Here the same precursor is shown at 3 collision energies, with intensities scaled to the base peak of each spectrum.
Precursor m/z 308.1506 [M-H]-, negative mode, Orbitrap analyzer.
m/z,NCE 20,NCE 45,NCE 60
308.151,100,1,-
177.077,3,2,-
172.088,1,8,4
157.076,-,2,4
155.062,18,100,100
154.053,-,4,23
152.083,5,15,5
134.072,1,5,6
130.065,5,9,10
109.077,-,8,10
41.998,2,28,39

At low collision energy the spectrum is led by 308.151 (C17H18N5O-); at high energy, 155.062 (C10H7N2-) takes over.
1. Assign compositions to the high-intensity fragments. 155.062 C10H7N2-, 154.053 C10H6N2-, 152.083 C7H10N3O-, 130.065 C9H8N-, 109.077 C6H9N2-, 41.998 CNO-
2. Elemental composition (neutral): C17H19N5O
3. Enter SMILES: Cc1[nH]c2ccccc2c1C=NNC(=O)c1cc(C(C)C)[nH]n1
